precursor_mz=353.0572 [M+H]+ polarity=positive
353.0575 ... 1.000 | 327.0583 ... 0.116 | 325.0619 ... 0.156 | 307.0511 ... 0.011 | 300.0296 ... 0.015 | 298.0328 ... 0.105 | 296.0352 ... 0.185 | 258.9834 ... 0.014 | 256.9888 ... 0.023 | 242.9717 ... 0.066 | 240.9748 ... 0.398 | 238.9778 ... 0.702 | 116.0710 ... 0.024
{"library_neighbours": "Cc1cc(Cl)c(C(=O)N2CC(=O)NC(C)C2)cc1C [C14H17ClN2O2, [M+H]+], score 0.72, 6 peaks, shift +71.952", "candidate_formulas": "C15H14Cl2N4O2 (+1.5 ppm), C9H16Cl2F2N4O4 (-5.0 ppm), C9H14FN6O4PS (-5.6 ppm); 151 CHNOPSFCl formulas within 10 ppm", "formula": "C15H14Cl2N4O2", "neutral_losses": "CO (carbon monoxide) to 325.0619", "smiles": "CC1CN(C(=O)c2cn(-c3ccc(Cl)c(Cl)c3)cn2)CC(=O)N1", "instrument": "Bruker timsTOF Pro 2", "collision_energy": "20 eV", "ccs": "183.2"}
